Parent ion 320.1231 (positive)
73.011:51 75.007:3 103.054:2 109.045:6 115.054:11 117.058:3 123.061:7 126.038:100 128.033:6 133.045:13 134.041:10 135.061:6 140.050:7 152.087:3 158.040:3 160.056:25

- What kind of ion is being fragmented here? [M+H]+
- Exact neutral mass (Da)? 319.1155
- What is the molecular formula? C16H18FN3OS
- Which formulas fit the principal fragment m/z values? 160.056 C10H7FN+; 134.041 C8H5FN+; 133.045 C9H6F+; 126.038 C6H8NS+; 115.054 C9H7+
- Annotated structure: Cc1cnc(C(C)NC(=O)N2CCc3ccc(F)cc3C2)s1
- Instrument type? Bruker timsTOF Pro 2
- Energy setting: 60 eV
- Collision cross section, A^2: 176.6
